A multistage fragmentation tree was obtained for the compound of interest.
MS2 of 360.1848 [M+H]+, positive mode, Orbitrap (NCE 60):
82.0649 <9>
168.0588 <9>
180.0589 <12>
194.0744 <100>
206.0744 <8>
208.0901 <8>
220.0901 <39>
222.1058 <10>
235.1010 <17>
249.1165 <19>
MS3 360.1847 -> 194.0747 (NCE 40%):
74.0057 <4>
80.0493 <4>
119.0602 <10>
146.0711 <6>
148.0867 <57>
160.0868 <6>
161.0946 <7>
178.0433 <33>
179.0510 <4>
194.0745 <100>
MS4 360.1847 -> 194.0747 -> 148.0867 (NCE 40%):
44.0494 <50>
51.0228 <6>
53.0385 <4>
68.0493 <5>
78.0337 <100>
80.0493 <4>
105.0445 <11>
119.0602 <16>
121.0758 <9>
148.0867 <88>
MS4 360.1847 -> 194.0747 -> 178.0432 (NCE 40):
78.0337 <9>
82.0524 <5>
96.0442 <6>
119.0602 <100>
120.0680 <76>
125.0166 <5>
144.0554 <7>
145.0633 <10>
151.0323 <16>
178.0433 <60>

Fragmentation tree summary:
C18H26N5OS+ -(C9H14N2O)-> C9H12N3S+ -(CH2S)-> C8H10N3+
C18H26N5OS+ -(C9H14N2O)-> C9H12N3S+ -(CH4)-> C8H8N3S+
{"formula": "C18H25N5OS", "smiles": "C1CCC1c1cc(N2CCN(Cc3cc(C)on3)CC2)nc(SC)n1"}
